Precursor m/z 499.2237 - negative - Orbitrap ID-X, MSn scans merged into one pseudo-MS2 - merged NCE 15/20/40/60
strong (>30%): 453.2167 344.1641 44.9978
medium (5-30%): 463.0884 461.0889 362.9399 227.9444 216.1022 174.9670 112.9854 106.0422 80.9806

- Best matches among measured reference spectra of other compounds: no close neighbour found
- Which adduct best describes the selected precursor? [M+HCOO]-
- Formula: C29H30N2O3
- Double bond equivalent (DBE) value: 16
- Structure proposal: Cc1ccc(C(NC(=O)Cc2ccc(OCc3c(C)noc3C)cc2)c2ccccc2)c(C)c1
